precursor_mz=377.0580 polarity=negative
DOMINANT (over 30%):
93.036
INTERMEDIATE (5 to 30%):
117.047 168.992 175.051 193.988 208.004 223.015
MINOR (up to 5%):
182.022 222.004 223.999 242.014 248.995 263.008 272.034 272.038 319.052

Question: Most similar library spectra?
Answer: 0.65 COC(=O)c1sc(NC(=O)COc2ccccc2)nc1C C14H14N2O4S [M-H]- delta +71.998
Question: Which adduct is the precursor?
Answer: [M-H]-
Question: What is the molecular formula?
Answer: C18H13F3N2O2S
Question: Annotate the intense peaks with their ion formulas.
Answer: 223.015 C10H5F2N2S-; 208.004 C10H4F2NS-
Question: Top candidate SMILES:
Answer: O=C(COc1ccccc1)Nc1ncc(Cc2ccc(F)c(F)c2F)s1
Question: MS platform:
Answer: Bruker timsTOF Pro 2
Question: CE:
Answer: 40 eV
Question: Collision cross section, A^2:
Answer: 189.5
